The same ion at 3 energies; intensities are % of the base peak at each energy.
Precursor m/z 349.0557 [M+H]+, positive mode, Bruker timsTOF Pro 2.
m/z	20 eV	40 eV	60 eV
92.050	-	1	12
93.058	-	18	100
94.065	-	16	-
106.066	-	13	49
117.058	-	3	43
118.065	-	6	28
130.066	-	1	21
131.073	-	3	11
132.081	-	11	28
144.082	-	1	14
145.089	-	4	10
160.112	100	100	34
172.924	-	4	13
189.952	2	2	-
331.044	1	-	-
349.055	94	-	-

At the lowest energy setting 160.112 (C11H14N+) is the base peak; at the highest, 93.058 (C6H7N+) is.
- Major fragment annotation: 172.924 C5H2BrO2+; 160.112 C11H14N+; 145.089 C10H11N+; 144.082 C10H10N+; 132.081 C9H10N+; 131.073 C9H9N+; 130.066 C9H8N+; 118.065 C8H8N+
- MolecularFormula: C16H17BrN2O2
- What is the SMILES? O=C(NC(c1ccccn1)C1CCCC1)c1ccc(Br)o1
